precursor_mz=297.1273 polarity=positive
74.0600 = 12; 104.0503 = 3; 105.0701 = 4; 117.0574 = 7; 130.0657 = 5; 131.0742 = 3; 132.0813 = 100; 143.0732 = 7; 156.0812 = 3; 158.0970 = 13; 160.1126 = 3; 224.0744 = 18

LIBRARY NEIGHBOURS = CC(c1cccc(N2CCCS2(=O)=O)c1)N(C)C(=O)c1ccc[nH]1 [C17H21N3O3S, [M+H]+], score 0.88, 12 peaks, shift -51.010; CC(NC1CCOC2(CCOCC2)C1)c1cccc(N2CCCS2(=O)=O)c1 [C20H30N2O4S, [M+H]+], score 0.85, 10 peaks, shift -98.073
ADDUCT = [M+H]+
NEUTRAL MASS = 296.1195
CANDIDATE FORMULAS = C22H16O (-0.3 ppm), C14H20N2O3S (+1.9 ppm), C11H21FN2O4S (-2.0 ppm), C14H20F4S (-7.3 ppm); 33 CHNOPSFCl formulas within 10 ppm
FORMULA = C14H20N2O3S
FRAGMENTS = 224.0744 C11H14NO2S+; 158.0970 C11H12N+; 143.0732 C10H9N+; 132.0813 C9H10N+; 130.0657 C9H8N+; 117.0574 C8H7N+; 105.0701 C8H9+; 74.0600 C3H8NO+
RDBE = 6
SMILES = S1(=O)(=O)CCCN1c1cccc(C(C)N(C)C(C)=O)c1
INSTRUMENT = Bruker timsTOF Pro 2
COLLISION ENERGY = 40 eV
CCS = 161.6
